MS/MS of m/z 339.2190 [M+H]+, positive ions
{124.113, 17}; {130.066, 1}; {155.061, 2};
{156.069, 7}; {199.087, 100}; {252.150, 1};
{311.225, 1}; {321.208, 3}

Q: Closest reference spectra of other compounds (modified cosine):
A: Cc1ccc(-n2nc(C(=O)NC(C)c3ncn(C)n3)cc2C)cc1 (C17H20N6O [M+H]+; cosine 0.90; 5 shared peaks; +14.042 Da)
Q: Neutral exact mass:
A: 338.2107
Q: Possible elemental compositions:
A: C20H26N4O (+3.1 ppm), C13H23FN10 (+7.7 ppm), C14H31ClN4O3 (+9.6 ppm); 23 CHNOPSFCl formulas within 10 ppm
Q: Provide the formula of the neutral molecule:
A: C20H26N4O
Q: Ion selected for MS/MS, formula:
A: C20H27N4O+
Q: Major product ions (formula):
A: 321.208 C20H25N4+; 199.087 C12H11N2O+; 156.069 C10H8N2+; 124.113 C8H14N+
Q: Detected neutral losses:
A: H2O (water) to 321.208
Q: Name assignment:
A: 5-methyl-1-(4-methylphenyl)-N-[(1R,2S)-2-(piperidin-4-yl)cyclopropyl]-1H-pyrazole-3-carboxamide
Q: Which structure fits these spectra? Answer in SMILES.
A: Cc1ccc(-n2nc(C(=O)NC3CC3C3CCNCC3)cc2C)cc1
Q: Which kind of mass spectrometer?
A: Bruker timsTOF Pro 2
Q: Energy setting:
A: 40 eV
Q: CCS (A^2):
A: 193.8
